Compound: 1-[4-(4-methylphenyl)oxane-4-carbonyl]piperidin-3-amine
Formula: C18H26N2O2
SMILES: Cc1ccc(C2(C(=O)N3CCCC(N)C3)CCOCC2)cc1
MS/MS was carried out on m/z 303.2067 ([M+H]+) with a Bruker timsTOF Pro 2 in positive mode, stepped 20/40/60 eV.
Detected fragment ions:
175.1131:100 303.2071:55 105.0708:41 117.0710:41 145.1024:27 119.0868:23 131.0865:21 286.1813:15 157.1023:11 91.0552:11 115.0553:11 142.0790:8 84.0817:7 130.0786:7 147.0817:5 129.0711:4 83.0499:2 147.1179:2
